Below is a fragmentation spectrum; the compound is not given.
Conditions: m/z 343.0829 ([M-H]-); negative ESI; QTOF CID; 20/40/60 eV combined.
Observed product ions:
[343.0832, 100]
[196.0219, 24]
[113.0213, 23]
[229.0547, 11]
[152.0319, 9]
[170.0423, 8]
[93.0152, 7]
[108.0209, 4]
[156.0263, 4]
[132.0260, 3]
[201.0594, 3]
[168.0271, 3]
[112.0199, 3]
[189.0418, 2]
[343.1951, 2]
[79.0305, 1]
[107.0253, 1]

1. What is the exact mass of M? 344.0896
2. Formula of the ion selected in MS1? C14H11F4N4O2-
3. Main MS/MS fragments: 229.0547 C8H7F2N4O2-; 196.0219 C9H4F2NO2-; 170.0423 C8H6F2NO-; 152.0319 C8H4F2N-; 113.0213 C6H3F2-
4. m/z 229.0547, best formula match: C8H7F2N4O2-
5. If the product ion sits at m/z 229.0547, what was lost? C6H4F2
6. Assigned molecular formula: C14H12F4N4O2
7. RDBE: 9
8. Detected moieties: amide; benzene ring; pyrazole; aryl fluoride
9. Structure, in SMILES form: O=C(CNC(=O)c1ccc(F)c(F)c1)Nc1cnn(CC(F)F)c1
